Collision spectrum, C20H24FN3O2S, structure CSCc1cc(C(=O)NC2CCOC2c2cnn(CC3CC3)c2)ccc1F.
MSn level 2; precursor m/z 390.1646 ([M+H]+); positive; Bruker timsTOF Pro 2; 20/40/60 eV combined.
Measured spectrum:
390.1653:495[C20H25FN3O2S+] 372.1549:68[C20H23FN3OS+] 336.1184:50[C16H19FN3O2S+] 268.0806:212[C13H15FNO2S+] 191.1280:76 190.1344:285 185.0252:60 183.0279:999[C9H8FOS+] 137.0400:235[C8H6FO+] 136.0873:62[C7H10N3+] 136.0324:299 109.0446:78[C7H6F+] 108.0373:147[C7H5F+] 107.0295:52[C7H4F+]
CCS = 204.2
